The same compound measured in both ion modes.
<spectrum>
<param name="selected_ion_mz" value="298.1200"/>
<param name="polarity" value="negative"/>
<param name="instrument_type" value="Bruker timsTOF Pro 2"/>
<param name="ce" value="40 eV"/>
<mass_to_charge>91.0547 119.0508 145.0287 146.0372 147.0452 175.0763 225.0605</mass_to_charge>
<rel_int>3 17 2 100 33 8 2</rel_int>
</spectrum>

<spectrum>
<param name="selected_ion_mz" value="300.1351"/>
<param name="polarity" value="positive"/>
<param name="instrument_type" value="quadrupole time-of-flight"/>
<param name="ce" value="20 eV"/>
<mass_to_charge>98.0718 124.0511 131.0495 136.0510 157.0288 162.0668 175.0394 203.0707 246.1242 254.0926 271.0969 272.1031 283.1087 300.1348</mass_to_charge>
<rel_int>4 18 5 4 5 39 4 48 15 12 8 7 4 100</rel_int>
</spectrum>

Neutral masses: 299.1273 from 298.1200 as [M-H]-, 299.1278 from 300.1351 as [M+H]+.
Question: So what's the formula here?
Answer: C16H17N3O3
Question: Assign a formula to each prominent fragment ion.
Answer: from the [M+H]+ precursor, 271.0969 C14H13N3O3+; 254.0926 C14H12N3O2+; 203.0707 C12H11O3+; 162.0668 C8H8N3O+; 124.0511 C5H6N3O+
Question: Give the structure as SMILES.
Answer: C(=O)(Nc1cnn(C)c1)C1=Cc2cccc(OCC)c2OC1
